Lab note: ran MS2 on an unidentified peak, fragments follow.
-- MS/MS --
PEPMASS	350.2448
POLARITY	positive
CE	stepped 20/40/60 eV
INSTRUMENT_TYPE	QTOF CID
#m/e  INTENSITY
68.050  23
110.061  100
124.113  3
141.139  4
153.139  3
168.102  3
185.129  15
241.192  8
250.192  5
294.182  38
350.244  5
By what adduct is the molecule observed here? [M+H]+
What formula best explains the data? C19H31N3O3
Which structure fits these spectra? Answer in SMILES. n1oc(C)c(CNC2CCC3(CC2)CN(C(=O)OC(C)(C)C)C3)c1C
